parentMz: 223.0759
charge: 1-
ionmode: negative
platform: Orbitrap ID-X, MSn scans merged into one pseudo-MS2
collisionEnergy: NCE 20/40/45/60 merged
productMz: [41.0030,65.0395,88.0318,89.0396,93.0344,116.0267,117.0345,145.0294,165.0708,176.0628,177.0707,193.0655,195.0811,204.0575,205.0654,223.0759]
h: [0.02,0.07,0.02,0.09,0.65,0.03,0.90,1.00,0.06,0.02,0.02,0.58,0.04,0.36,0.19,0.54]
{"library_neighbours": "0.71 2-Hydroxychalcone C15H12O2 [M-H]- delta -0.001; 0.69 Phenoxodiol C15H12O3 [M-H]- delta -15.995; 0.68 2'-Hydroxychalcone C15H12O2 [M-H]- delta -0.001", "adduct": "[M-H]-", "formula": "C15H12O2", "neutral_losses": "C6H6 (benzene) to 145.0294", "class": "Phenylpropanoids and polyketides > Linear 1,3-diarylpropanoids > Chalcones and dihydrochalcones", "smiles": "c1(C=CC(=O)c2ccccc2)ccc(O)cc1", "name": "4-Hydroxychalcone"}
